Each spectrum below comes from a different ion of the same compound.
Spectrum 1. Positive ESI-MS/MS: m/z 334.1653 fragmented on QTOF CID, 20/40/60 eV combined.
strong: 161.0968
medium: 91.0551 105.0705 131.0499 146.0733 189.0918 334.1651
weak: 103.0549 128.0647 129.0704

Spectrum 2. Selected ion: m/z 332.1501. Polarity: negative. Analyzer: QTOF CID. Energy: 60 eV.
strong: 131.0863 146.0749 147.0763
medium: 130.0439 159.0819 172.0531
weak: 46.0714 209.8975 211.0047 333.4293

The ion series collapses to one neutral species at 333.1580 from 334.1653 as [M+H]+; 333.1574 from 332.1501 as [M-H]-.
1. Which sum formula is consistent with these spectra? C18H23NO5
2. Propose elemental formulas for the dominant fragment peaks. from the [M-H]- precursor, 172.0531 C11H8O2-, 159.0819 C11H11O-, 146.0749 C10H10O-, 131.0863 C10H11-, 130.0439 C9H6O-
3. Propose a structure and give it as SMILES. COc1cc(C2(C(=O)N3CCOC(CC(=O)O)C3)CC2)ccc1C
